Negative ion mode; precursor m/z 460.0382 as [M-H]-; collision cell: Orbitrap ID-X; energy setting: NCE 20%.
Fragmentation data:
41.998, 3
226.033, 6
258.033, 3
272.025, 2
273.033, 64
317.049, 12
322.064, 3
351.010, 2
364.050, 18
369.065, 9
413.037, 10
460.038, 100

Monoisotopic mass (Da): 461.0464
Which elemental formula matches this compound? C18H15N5O6S2
Fragmentation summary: 413.037 C18H13N4O4S2-; 41.998 CNO-
Which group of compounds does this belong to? Benzene and substituted derivatives / Benzenesulfonamides
Substructures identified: amide, methoxy, nitro, sulfonamide, benzene ring, thiophene
Compound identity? Necrosulfonamide
Structure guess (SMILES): O(C)c1nccnc1NS(=O)(=O)c1ccc(NC(=O)C=Cc2ccc([N+](=O)[O-])s2)cc1
